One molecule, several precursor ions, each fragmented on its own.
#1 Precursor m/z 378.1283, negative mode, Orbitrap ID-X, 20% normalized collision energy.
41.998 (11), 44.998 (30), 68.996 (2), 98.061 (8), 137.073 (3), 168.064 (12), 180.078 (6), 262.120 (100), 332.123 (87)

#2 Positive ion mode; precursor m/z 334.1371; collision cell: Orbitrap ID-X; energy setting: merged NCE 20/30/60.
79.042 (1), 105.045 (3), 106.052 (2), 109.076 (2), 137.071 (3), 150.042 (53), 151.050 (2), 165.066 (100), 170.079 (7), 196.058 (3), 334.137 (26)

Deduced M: 333.1301 from 378.1283 as [M+HCOO]-, 333.1298 from 334.1371 as [M+H]+.
FORMULA: C14H18F3N3O3
FRAGMENTS: from the [M+HCOO]- precursor, 332.123 C14H17F3N3O3-, 262.120 C13H16N3O3-, 168.064 C6H9F3NO-, 98.061 C5H8NO-, 41.998 CNO-
SMILES: C1CC(O)(C(F)(F)F)CCN1C(=O)Nc1cc(C)cnc1OC
